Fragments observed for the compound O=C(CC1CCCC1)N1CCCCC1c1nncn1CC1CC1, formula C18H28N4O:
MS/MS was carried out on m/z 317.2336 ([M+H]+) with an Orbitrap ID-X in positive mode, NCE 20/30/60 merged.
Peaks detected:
55.054   39 [C4H7+]; 70.040   21 [C2H4N3+]; 83.085   6 [C6H11+]; 84.081   100 [C5H10N+]
124.087   63 [C6H10N3+]; 153.113   74 [C7H13N4+]; 207.160   43 [C11H19N4+]; 245.176   2 [C14H21N4+]
263.186   36 [C14H23N4O+]; 317.233   63 [C18H29N4O+]
